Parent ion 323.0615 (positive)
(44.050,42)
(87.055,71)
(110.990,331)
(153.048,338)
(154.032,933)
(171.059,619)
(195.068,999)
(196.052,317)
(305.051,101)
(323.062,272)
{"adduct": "[M+H]+", "neutral_mass": "322.0543", "candidate_formulas": "C15H15ClN2O2S (-0.2 ppm), C14H15N2O3PS (+0.4 ppm), C12H18O6S2 (-0.8 ppm), C16H7F5N2 (+4.0 ppm); 48 CHNOPSFCl formulas within 5 ppm", "formula": "C15H15ClN2O2S", "precursor_ion": "C15H16ClN2O2S+", "fragments": "305.051 C15H14ClN2OS+, 196.052 C10H11ClNO+, 195.068 C10H12ClN2+, 171.059 C7H11N2OS+, 154.032 C7H8NOS+, 153.048 C7H9N2S+, 110.990 C5H3OS+, 87.055 C3H7N2O+", "neutral_losses": "H2O (water) to 305.051", "smiles": "O=C(Cc1ccc(Cl)cc1)NCCNC(=O)c1cccs1", "instrument": "Orbitrap ID-X", "collision_energy": "NCE 20"}
